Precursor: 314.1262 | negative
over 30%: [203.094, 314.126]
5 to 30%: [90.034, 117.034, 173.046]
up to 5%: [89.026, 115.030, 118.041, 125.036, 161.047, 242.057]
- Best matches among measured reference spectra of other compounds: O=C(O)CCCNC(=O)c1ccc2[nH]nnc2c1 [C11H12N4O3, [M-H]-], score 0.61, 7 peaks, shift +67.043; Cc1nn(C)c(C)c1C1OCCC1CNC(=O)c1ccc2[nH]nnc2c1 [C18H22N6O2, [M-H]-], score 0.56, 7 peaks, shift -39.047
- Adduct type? [M-H]-
- What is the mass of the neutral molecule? 315.1331
- Molecular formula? C15H17N5O3
- Precursor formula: C15H16N5O3-
- Fragment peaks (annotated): 203.094 C10H11N4O-; 173.046 C8H5N4O-; 118.041 C6H4N3-
- What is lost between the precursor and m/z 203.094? C5H5NO2
- Report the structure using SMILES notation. n1nc2cc(C(=O)N(CCC)C3CC(=O)N(C)C3=O)ccc2[nH]1
- What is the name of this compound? N-(1-methyl-2,5-dioxopyrrolidin-3-yl)-N-propyl-1H-1,2,3-benzotriazole-5-carboxamide
- MS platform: Bruker timsTOF Pro 2
- Which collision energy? 20/40/60 eV combined
- Collision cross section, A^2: 178.8
